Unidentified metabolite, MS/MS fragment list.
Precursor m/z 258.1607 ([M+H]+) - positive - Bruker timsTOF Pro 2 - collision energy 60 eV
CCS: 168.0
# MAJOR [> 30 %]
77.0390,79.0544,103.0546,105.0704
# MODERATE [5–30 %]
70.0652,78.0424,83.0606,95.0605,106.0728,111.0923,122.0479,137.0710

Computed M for [M+H]+: 258.1607 - 1.0073 = 257.1534
10 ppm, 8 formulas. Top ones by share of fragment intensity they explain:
C7H21ClFN7 +1.3 ppm, 21%
C12H20FN3O2 -2.1 ppm, 84%
C15H19N3O +2.4 ppm, 96%
C13H24NO2P -4.1 ppm, 61%
C8H16FN9 +8.4 ppm, 88%
Formula C15H19N3O matches the most product ion signal (+2.4 ppm, 8 rings plus double bonds).
Diagnostic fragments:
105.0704 C8H9+, loss of C7H11N3O
103.0546 C8H7+, loss of C7H13N3O
83.0606 C4H7N2+, loss of C11H13NO
79.0544 C6H7+, loss of C9H13N3O
77.0390 C6H5+, loss of C9H15N3O; phenyl
Structural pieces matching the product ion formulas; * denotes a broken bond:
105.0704 *C(C)c1ccccc1
103.0546 *C(C)c1ccccc1
83.0606 *c1cnn(C)c1*
79.0544 *c1ccccc1
Candidate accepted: CCc1c(C(=O)NC(C)c2ccccc2)cnn1C, C15H19N3O.
